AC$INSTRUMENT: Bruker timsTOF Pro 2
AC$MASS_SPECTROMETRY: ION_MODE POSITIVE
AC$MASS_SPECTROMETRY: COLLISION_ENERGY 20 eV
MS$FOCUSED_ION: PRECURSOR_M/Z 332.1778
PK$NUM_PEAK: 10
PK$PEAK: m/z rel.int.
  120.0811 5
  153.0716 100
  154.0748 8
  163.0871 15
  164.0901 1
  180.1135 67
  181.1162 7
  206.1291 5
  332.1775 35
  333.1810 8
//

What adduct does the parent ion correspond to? [M+H]+. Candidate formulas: C13H25F4N3S (0.0 ppm), C15H23F2N3O3 (-0.7 ppm), C18H22FN3O2 (+2.8 ppm), C15H26FN3O2S (-7.4 ppm); 37 CHNOPSFCl formulas within 10 ppm. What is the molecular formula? C18H22FN3O2. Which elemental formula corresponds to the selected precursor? C18H23FN3O2+. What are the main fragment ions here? 206.1291 C11H16N3O+, 180.1135 C9H14N3O+, 163.0871 C9H11N2O+, 153.0716 C9H10FO+, 120.0811 C8H10N+. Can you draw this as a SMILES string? COc1cccc(F)c1C(C)NC(=O)NCCc1ccc(C)nc1.
